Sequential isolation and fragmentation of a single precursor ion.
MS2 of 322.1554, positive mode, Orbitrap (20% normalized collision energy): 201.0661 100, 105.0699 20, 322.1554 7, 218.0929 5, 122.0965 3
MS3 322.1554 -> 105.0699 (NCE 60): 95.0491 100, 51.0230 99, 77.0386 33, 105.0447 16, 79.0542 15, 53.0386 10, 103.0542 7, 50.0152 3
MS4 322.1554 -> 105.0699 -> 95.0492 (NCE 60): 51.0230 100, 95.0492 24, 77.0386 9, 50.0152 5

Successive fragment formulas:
C19H20N3O2+ -(C11H11N3O2)-> C8H9+
Adduct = [M+H]+
Formula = C19H19N3O2
Smiles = CC(NC(=O)CCc1nc2ccccc2c(=O)[nH]1)c1ccccc1
